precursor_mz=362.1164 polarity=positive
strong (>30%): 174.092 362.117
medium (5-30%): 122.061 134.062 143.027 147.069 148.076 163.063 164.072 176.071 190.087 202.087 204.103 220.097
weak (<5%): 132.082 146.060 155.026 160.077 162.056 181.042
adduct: [M+H]+
candidate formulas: C17H19N3O4S (-1.4 ppm), C11H20N7O3PS (+1.5 ppm), C17H25ClFNS2 (-2.7 ppm), C19H20ClNO4 (+2.9 ppm), C12H16F5N3O4 (+8.4 ppm); 97 CHNOPSFCl formulas within 10 ppm
formula: C19H20ClNO4
fragments: 204.103 C12H14NO2+; 202.087 C12H12NO2+; 176.071 C10H10NO2+; 174.092 C11H12NO+; 164.072 C9H10NO2+; 163.063 C9H9NO2+; 148.076 C9H10NO+; 147.069 C9H9NO+
smiles: Cc1ccc(Cl)c(OCC(O)COc2ccc3c(c2)CCC(=O)N3)c1
instrument: Bruker timsTOF Pro 2
collision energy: stepped 20/40/60 eV
ccs: 215.7
